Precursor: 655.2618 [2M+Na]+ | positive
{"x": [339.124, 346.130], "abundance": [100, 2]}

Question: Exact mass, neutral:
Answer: 316.1358
Question: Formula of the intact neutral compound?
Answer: C16H20N4OS
Question: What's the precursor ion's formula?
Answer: C32H40N8NaO2S2+
Question: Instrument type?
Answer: Bruker timsTOF Pro 2
Question: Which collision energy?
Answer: 40 eV
Question: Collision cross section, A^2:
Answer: 241.8
